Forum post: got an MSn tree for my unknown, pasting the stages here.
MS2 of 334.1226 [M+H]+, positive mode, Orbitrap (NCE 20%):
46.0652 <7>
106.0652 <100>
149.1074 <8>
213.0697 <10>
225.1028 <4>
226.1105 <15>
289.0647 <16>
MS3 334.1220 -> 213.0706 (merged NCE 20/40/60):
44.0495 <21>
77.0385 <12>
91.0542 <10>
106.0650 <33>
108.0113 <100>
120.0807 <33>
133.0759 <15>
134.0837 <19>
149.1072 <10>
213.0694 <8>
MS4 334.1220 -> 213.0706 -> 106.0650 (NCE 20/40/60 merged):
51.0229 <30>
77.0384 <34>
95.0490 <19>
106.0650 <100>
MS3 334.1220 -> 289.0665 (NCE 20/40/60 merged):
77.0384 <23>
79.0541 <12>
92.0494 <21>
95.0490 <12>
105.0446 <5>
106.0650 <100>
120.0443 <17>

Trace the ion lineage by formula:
C16H20N3O3S+ -(C7H7NO)-> C9H13N2O2S+ -(C2H5NO2S)-> C7H8N+
Which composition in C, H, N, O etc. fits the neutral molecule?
C16H19N3O3S
SMILES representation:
c1(N(CC(=O)Nc2ccccc2)S(=O)(=O)N(C)C)ccccc1
